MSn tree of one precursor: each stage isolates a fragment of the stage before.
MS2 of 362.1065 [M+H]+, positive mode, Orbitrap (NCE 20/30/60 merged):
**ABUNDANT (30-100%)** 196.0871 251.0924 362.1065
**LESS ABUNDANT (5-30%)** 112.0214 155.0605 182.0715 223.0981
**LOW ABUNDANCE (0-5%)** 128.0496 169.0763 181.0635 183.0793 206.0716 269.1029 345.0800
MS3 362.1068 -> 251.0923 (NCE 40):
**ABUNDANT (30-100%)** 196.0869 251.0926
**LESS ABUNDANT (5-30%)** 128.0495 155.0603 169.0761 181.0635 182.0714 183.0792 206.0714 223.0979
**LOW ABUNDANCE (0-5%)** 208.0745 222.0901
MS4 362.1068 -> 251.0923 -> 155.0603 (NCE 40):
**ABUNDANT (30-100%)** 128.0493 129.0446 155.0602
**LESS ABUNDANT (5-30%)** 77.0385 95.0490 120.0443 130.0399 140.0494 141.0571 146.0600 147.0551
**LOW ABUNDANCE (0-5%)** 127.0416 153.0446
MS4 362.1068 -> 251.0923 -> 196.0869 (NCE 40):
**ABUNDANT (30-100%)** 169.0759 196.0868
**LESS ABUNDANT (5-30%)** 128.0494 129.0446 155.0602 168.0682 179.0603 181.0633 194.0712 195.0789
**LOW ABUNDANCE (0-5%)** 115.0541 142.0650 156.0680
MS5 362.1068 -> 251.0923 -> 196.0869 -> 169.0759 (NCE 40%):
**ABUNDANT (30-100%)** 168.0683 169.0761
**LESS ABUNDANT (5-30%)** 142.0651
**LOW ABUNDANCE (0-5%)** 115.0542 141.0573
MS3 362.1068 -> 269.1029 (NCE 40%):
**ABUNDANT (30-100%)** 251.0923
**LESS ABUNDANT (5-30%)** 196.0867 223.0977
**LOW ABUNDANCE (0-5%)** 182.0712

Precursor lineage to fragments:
C19H16N5OS+ -(C5H5NS)-> C14H11N4O+ -(C2HNO)-> C12H10N3+ -(CHN)-> C11H9N2+
Question: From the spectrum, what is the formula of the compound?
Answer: C19H15N5OS
Question: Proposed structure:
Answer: Cc1nn(-c2ccccc2)c2nc3c(cc12)C(=O)NC(c1cccs1)N3
